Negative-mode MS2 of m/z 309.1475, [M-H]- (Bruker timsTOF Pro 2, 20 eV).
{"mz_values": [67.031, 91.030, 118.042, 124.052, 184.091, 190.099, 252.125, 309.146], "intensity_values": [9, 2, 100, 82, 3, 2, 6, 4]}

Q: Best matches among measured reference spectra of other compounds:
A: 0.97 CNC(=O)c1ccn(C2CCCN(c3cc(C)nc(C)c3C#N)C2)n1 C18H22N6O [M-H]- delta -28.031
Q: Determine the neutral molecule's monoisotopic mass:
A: 310.1542
Q: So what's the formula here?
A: C16H18N6O
Q: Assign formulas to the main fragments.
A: 124.052 C5H6N3O-, 118.042 C6H4N3-, 67.031 C3H3N2-
Q: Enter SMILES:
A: CNC(=O)c1ccn(C2CCCN(c3ccc(C#N)cn3)C2)n1
